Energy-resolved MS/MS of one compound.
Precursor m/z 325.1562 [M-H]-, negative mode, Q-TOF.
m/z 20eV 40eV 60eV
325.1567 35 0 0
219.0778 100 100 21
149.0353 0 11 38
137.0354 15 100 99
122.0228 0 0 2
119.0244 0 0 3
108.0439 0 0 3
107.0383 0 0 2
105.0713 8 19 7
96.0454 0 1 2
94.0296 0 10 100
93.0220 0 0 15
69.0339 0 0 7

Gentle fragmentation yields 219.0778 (C11H11N2O3-) as the main ion, while stronger fragmentation makes 94.0296 (C5H4NO-) the main ion.
Annotate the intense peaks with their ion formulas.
219.0778 C11H11N2O3-; 149.0353 C7H5N2O2-; 137.0354 C6H5N2O2-; 105.0713 C8H9-; 94.0296 C5H4NO-; 93.0220 C5H3NO-
Proposed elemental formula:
C19H22N2O3
Which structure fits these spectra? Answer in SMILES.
Cc1cccc(CC2(O)CCN(C(=O)c3cc[nH]c(=O)c3)CC2)c1
